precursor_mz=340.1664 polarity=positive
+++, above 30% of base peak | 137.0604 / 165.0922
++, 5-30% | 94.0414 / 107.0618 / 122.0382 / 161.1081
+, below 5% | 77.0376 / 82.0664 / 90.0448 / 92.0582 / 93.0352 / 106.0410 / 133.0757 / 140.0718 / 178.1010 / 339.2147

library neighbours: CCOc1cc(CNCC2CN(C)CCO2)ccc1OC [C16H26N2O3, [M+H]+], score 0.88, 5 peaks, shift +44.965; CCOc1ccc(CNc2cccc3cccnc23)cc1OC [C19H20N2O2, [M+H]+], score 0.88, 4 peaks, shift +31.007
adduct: [M+H]+
formula: C19H21N3O3
smiles: c12ccccc1cnn2CC(=O)NCc1ccc(OC)c(OCC)c1
name: N-[(3-ethoxy-4-methoxyphenyl)methyl]-2-(1H-indazol-1-yl)acetamide
instrument: Bruker timsTOF Pro 2
collision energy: 20/40/60 eV combined
ccs: 190.2
